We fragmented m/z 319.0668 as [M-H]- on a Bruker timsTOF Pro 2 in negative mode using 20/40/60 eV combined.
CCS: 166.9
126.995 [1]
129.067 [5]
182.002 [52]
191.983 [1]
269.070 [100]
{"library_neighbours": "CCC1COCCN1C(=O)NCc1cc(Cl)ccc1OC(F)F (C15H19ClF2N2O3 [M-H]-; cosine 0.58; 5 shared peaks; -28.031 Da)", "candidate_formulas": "C13H15ClF2N2O3 (+0.5 ppm), C10H22Cl2N2O3S (+3.9 ppm), C12H20Cl2F2O3 (-5.2 ppm), C16H16O5S (+7.0 ppm); 76 CHNOPSFCl formulas within 10 ppm", "formula": "C13H15ClF2N2O3", "smiles": "O=C(NCc1cc(Cl)ccc1OC(F)F)N1CCOCC1"}
